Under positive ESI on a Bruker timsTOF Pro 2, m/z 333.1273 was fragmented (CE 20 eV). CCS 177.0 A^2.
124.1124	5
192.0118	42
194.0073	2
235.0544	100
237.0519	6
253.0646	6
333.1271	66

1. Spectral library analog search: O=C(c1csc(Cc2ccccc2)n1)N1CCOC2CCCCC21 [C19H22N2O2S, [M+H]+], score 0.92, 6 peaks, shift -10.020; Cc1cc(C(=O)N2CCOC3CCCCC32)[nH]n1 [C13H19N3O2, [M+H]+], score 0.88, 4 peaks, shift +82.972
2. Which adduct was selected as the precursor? [M+H]+
3. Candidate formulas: C17H20N2O3S (+1.7 ppm), C12H15F3N6O2 (-2.5 ppm), C14H22Cl2N4O (+8.9 ppm); 73 CHNOPSFCl formulas within 10 ppm
4. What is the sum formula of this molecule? C17H20N2O3S
5. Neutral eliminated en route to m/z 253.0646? C6H8
6. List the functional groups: amide; morpholine; thiophene
7. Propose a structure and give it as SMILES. Cc1oc(-c2cccs2)nc1C(=O)N1CCOC2CCCCC21
